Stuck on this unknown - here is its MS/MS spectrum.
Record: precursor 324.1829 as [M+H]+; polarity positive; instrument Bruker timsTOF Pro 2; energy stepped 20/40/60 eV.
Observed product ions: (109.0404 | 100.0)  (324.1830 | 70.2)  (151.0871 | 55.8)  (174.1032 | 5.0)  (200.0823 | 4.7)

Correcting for [M+H]+, the parent compound comes out at 324.1829 - 1.0073 = 323.1756 Da.
Mass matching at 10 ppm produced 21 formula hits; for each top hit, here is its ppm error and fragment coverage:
C15H22FN5O2 -0.4 ppm, 97%
C16H26N3O2P -2.0 ppm, 97%
C10H23ClFN9 +2.2 ppm, 97%
C17H26ClN3O -2.5 ppm, 97%
C18H21N5O +3.1 ppm, 100%
Since C18H21N5O explains more fragment intensity than any rival, it was chosen (+3.1 ppm, RDBE 11).
Fragment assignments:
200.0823 C11H10N3O+, loss of C7H12N2
174.1032 C10H12N3+, loss of C8H10N2O
151.0871 C8H11N2O+, loss of C10H11N3
109.0404 C5H5N2O+, loss of C13H17N3
Output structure CC(C)n1nc(C(=O)Nc2cc(-c3ncc[nH]3)ccc2C)cc1C, formula C18H21N5O.
